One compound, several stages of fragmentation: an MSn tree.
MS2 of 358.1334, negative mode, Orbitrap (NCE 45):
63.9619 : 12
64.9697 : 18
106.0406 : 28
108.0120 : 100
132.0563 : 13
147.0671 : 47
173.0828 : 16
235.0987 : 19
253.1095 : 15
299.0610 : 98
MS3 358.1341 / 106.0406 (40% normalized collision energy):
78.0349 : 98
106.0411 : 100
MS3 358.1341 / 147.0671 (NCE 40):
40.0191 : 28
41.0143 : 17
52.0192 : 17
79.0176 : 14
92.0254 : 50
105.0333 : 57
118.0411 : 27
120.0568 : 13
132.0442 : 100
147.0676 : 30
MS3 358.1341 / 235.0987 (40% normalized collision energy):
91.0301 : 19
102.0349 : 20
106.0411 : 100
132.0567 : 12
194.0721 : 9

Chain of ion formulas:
C17H20N5O2S-, minus C10H13NO2S gives C7H7N4-
C17H20N5O2S-, minus C3H9NO2S gives C14H11N4-
Adduct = [M-H]-
Formula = C17H21N5O2S
Smiles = Cc1cc2c(NC(C)c3cccc(S(=O)(=O)N(C)C)c3)nccn2n1
